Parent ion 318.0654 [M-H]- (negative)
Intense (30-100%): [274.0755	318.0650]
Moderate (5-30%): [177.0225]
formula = C15H14ClN3O3
groups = carboxylic acid, amide, benzene ring, pyrrolidine, pyrazole, aryl chloride
smiles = O=C(O)C1CCCN1C(=O)c1cc(-c2ccccc2Cl)[nH]n1
instrument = Bruker timsTOF Pro 2
collision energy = 20 eV
ccs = 174.6
